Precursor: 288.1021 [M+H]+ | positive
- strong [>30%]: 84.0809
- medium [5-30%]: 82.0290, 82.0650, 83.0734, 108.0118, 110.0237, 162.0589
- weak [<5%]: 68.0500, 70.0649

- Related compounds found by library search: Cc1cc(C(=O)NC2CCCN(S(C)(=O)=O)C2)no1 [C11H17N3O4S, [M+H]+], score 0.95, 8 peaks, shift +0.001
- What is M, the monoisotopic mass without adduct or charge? 287.0940
- Which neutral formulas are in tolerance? C11H17N3O4S (+2.9 ppm), C7H16F2N5O3P (-3.7 ppm), C9H14FN7OS (-5.7 ppm), C8H15F2N3O6 (+6.7 ppm); 36 CHNOPSFCl formulas within 10 ppm
- What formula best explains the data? C11H17N3O4S
- Label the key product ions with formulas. 162.0589 C6H12NO2S+; 108.0118 C2H6NO2S+; 84.0809 C5H10N+
- Diagnostic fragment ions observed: 84.0809 = tetrahydropyridinium (piperidine type)
- Structure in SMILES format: Cc1cc(C(=O)NC2CCCN(S(C)(=O)=O)C2)on1
- MS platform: Bruker timsTOF Pro 2
- Energy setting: 40 eV
- CCS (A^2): 161.8
